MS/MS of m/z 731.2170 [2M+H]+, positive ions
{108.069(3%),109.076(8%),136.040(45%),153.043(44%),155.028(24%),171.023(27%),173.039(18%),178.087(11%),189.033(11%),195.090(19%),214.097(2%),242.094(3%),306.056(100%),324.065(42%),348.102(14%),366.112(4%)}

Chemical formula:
C16H19N3O5S
Product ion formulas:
366.112 C16H20N3O5S+, 178.087 C10H12NO2+, 155.028 C6H7N2OS+, 136.040 C7H6NO2+, 109.076 C6H9N2+
Sum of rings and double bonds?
9
Structure, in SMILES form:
CC(C)Oc1ccc(C(=O)O)cc1NS(=O)(=O)c1cnc2n1CCC2
Instrument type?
Bruker timsTOF Pro 2
CE:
60 eV
CCS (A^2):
248.3
